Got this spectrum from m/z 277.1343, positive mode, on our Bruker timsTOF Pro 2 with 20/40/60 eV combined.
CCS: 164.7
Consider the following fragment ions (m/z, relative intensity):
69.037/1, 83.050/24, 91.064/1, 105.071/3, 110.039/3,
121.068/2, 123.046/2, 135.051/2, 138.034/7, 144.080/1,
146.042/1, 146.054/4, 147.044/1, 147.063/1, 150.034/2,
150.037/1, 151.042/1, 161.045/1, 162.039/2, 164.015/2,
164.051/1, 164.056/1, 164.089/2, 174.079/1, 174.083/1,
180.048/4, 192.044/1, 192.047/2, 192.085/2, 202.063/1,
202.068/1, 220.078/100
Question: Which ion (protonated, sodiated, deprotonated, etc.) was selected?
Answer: [M+H]+
Question: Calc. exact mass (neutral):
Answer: 276.1274
Question: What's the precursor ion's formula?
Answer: C15H18FN2O2+
Question: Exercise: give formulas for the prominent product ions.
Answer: 220.078 C12H11FNO2+, 138.034 C10H4N+, 83.050 C5H7O+
Question: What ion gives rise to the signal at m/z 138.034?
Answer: C10H4N+
Question: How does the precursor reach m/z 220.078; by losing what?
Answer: C3H7N
Question: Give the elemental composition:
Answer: C15H17FN2O2
Question: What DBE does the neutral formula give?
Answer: 8
Question: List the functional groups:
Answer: amide, benzene ring, aryl fluoride
Question: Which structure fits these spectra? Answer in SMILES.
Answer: c1(NC(=O)C2CC2C)ccc(F)cc1C(=O)NC1CC1
